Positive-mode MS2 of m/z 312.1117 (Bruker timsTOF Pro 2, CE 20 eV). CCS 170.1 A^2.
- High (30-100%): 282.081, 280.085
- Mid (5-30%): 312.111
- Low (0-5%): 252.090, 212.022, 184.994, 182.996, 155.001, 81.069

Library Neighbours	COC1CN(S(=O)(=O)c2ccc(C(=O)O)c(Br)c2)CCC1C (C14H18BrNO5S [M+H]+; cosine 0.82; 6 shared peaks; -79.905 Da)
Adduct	[M+H]+
Formula	C14H18ClN3O3
Smiles	O(C)CC1CCCCN1C(=O)c1ncc(C(N)=O)cc1Cl
Name	5-chloro-6-[2-(methoxymethyl)piperidine-1-carbonyl]pyridine-3-carboxamide
